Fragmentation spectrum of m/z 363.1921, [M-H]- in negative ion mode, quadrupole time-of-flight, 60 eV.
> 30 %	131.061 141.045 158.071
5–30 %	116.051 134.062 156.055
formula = C20H24N6O
groups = lactam; benzene ring; pyrazole; pyrimidine
smiles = Cc1cccc2c(NCC3CC(=O)N(C)C3c3cnn(C)c3C)ncnc12
